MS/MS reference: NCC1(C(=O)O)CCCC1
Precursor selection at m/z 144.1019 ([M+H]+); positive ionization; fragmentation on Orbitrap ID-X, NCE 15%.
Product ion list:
**major (over 30%)** 144.103; 98.097; 97.065; 69.070
**moderate (5 to 30%)** 126.092
**minor (up to 5%)** 81.070
